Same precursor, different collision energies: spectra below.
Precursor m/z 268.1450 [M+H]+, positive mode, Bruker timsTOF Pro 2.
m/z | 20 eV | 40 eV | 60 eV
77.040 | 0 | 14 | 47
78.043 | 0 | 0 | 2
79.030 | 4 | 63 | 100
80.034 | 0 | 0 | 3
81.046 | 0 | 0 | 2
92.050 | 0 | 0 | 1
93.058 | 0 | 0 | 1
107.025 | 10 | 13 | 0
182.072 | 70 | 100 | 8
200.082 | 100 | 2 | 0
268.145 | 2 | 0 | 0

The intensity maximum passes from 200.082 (C11H10N3O+) at low energy to 79.030 (C4H3N2+) at high energy.
{"fragments": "200.082 C11H10N3O+; 182.072 C11H8N3+; 107.025 C5H3N2O+; 79.030 C4H3N2+; 77.040 C6H5+", "formula": "C16H17N3O", "smiles": "O=C(c1cnccn1)N(c1ccccc1)C1CCCC1"}
